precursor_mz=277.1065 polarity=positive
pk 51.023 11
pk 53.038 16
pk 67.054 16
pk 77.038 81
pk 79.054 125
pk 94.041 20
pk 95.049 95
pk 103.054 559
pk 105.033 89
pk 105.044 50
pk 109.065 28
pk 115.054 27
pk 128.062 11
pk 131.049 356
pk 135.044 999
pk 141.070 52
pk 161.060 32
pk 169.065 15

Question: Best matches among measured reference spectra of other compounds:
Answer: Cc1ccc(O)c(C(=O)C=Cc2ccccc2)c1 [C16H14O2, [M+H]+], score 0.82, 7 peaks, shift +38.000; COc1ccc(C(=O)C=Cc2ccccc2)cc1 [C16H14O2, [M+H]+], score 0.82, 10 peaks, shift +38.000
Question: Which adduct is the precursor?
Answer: [M+H]+
Question: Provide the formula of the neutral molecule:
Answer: C15H16O5
Question: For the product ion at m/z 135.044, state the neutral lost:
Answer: C7H10O3
Question: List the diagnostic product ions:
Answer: 135.044 = methylenedioxybenzyl or methoxybenzoyl; 77.038 = phenyl
Question: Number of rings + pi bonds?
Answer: 8
Question: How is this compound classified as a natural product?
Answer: Shikimates and Phenylpropanoids; Styrylpyrones
Question: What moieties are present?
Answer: lactone, methoxy, benzene ring
Question: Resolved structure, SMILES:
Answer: COC1=CC(=O)OC(CCc2ccc3c(c2)OCO3)C1
Question: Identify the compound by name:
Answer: Dihydromethysticin
Question: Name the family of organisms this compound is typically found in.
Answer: Piperaceae
Question: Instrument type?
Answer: Orbitrap ID-X
Question: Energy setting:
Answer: NCE 60
